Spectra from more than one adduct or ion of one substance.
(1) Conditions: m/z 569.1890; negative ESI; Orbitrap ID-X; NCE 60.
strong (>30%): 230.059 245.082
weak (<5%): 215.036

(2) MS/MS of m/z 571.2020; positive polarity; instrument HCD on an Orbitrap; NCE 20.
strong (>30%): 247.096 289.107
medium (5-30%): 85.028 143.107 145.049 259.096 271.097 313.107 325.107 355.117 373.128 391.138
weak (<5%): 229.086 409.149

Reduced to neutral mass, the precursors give 570.1963 from 569.1890 as [M-H]-, 570.1947 from 571.2020 as [M+H]+.
Identify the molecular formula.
C26H34O14
Fragment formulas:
from the [M-H]- precursor, 245.082 C14H13O4-; 230.059 C13H10O4-
What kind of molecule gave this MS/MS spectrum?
Organic oxygen compounds > Organooxygen compounds
Resolved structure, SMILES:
COc1cc(OC2OC(COC3OC(CO)C(O)C(O)C3O)C(O)C(O)C2O)c2c(O)c(C(C)=O)c(C)cc2c1
Which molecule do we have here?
Torachrysone gentiobioside
